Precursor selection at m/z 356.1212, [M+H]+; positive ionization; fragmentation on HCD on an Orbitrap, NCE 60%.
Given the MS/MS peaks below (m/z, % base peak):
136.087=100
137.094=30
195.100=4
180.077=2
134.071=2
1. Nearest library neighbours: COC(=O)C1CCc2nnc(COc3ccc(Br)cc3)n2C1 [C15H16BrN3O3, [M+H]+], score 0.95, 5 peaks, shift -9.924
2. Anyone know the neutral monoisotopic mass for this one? 355.1144
3. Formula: C16H16F3N3O3
4. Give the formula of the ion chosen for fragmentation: C16H17F3N3O3+
5. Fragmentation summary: 137.094 C7H11N3+, 136.087 C7H10N3+
6. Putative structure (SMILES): COC(=O)C1CCc2nnc(COc3cccc(C(F)(F)F)c3)n2C1
